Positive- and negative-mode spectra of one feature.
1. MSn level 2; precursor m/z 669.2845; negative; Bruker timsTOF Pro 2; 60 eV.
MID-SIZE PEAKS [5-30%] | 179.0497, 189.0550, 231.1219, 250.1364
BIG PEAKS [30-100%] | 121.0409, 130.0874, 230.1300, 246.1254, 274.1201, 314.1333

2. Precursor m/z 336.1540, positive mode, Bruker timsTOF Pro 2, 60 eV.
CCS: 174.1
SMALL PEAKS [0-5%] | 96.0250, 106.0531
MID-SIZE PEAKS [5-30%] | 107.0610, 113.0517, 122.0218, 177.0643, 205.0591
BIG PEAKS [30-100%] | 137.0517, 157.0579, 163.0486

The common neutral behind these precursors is 335.1459 from 669.2845 as [2M-H]-, 335.1467 from 336.1540 as [M+H]+.
1. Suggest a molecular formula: C14H20F3N3O3
2. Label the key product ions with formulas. from the [M+H]+ precursor, 205.0591 C8H8F3N2O+, 177.0643 C7H8F3N2+, 163.0486 C6H6F3N2+, 122.0218 C4H3F3N+, 106.0531 C6H6N2+
3. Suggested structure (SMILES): C(C(C)C)C(NC(=O)CC(c1nccn1C)C(F)(F)F)C(=O)O
